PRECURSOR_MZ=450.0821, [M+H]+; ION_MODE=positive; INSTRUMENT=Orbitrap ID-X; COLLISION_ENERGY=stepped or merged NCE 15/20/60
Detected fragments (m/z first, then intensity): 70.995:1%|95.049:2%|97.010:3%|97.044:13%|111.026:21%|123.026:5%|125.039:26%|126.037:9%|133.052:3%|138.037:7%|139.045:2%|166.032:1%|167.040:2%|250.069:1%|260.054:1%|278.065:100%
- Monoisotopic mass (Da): 449.0767
- Elemental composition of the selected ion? C21H21FNO5S2+
- Going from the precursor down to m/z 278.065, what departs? C7H8O3S
- Which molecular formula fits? C21H20FNO5S2
- What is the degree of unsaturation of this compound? 12
- Report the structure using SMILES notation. COc1ccc(S(=O)(=O)C(CNC(=O)COc2ccccc2F)c2cccs2)cc1
